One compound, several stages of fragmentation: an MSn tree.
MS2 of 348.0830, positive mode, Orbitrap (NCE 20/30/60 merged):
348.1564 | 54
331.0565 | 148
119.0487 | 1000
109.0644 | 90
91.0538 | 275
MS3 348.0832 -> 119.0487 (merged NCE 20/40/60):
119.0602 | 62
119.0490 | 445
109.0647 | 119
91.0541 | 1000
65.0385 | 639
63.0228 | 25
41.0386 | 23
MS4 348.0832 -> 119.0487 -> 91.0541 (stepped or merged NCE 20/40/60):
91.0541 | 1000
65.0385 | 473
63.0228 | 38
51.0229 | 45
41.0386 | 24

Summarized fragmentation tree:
C16H18N3O2S2+ -(C8H11N3OS2)-> C8H7O+ -(CO)-> C7H7+
1. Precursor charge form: [M+H]+
2. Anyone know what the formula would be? C16H17N3O2S2
3. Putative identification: 4,5-dimethyl-2-({[(2-methylbenzoyl)amino]carbothioyl}amino)-3-thiophenecarboxamide
4. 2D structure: Cc1ccccc1C(=O)NC(=S)Nc1sc(C)c(C)c1C(N)=O
